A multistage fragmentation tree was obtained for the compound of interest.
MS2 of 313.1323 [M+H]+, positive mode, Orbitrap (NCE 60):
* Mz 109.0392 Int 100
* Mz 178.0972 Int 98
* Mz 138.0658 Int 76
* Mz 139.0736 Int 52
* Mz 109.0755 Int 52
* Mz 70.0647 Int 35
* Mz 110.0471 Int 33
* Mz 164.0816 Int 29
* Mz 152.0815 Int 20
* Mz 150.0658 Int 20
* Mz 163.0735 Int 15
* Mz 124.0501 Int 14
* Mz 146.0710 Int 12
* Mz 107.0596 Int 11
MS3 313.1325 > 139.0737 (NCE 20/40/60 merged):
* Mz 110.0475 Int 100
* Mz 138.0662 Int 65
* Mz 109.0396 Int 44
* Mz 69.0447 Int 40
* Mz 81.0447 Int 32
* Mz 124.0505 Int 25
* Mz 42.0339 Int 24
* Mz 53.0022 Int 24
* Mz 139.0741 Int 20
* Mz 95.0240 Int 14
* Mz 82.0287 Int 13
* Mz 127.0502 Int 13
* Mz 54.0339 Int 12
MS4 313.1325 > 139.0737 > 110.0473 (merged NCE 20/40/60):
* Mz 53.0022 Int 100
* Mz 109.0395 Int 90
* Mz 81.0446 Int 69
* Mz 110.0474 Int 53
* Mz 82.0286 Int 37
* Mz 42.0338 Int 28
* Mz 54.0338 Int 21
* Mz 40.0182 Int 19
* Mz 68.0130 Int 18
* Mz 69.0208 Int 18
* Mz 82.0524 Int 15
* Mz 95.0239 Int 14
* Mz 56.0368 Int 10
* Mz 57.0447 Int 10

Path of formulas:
C13H21N4O3S+ -(C7H12NO2S)-> C6H9N3O+ -(CH3N)-> C5H6N2O+
FORMULA	C13H20N4O3S
SMILES	C1(N(C)S(=O)(=O)C2CC2)CCN(c2nccc(OC)n2)C1
NAME	N-[1-(4-methoxypyrimidin-2-yl)pyrrolidin-3-yl]-N-methylcyclopropanesulfonamide
